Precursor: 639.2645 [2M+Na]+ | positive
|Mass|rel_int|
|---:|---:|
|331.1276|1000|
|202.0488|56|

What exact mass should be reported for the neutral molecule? 308.1372
What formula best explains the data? C15H20N2O5
Assigned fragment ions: 331.1276 C15H20N2NaO5+; 202.0488 C11H8NO3+
Inferred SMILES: Cc1ccc(C(=O)N(C)CC(=O)N2CCCC(C(=O)O)C2)o1
MS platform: Bruker timsTOF Pro 2
Collision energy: stepped 20/40/60 eV
Collision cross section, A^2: 233.8
